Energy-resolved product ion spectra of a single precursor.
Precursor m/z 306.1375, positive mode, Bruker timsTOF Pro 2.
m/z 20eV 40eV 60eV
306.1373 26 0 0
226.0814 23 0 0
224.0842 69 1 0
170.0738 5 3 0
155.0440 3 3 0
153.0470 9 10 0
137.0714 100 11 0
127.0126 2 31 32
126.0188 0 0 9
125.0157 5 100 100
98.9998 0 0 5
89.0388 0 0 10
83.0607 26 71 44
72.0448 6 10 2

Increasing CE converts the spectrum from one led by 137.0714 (C7H9N2O+) to one led by 125.0157 (C7H6Cl+).
Q: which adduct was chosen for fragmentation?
[M+H]+
Formula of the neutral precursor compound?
C16H20ClN3O
Which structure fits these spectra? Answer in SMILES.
Cc1cnn(CCC(=O)NC(C)Cc2cccc(Cl)c2)c1
